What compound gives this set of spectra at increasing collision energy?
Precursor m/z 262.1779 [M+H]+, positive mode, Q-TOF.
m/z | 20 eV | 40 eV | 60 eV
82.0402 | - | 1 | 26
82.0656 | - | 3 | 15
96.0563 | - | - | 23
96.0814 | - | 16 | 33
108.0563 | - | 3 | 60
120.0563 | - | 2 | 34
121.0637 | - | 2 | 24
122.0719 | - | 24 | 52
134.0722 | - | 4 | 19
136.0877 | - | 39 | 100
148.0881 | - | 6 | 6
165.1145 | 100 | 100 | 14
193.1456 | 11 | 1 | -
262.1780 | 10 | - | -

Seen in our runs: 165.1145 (C8H13N4+) tops the low-energy scan, 136.0877 (C7H10N3+) tops the high-energy scan.
{"formula": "C12H19N7", "smiles": "CCn1ncnc1CN1CCCCC1c1nc[nH]n1", "name": "1-[(1-ethyl-1H-1,2,4-triazol-5-yl)methyl]-2-(1H-1,2,4-triazol-3-yl)piperidine"}
